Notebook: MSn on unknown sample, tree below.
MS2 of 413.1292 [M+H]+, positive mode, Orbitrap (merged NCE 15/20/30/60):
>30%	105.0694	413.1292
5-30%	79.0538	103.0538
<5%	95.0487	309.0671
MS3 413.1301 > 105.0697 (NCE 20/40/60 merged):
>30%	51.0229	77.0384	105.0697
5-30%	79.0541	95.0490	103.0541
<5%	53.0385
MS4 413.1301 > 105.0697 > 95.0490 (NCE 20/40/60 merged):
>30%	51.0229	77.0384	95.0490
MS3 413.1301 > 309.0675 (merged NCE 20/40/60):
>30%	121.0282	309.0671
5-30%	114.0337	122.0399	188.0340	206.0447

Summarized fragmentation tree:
C25H18FN2O3+ -(C17H9FN2O3)-> C8H9+
C25H18FN2O3+ -(C8H8)-> C17H10FN2O3+
formula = C25H17FN2O3
smiles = c1ccc2oc3nc(-c4ccccc4F)n(CCc4ccccc4)c(=O)c3c(=O)c2c1
